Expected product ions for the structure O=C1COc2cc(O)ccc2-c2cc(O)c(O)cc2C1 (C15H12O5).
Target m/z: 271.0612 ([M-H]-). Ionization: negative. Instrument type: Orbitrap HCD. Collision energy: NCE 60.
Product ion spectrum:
[157.0650,33](C11H9O-) [159.0443,100] [161.0236,35](C9H5O3-) [173.0599,52](C11H9O2-) [183.0442,75](C12H7O2-) [201.0547,96](C12H9O3-) [211.0390,92](C13H7O3-) [212.0469,31](C13H8O3-) [225.0548,60](C14H9O3-) [227.0340,65](C13H7O4-) [228.0418,55](C13H8O4-) [229.0495,33](C13H9O4-)
